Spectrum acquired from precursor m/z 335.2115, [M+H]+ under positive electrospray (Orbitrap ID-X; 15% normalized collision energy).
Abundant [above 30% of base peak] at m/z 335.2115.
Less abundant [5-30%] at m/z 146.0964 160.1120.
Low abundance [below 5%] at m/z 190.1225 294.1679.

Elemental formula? C22H26N2O
Fragment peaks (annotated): 160.1120 C11H14N+; 146.0964 C10H12N+
Structural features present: alcohol, tertiary amine, benzene ring, indole
2D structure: Cc1c(C)n(CC(O)CN2CCc3ccccc3C2)c2ccccc12
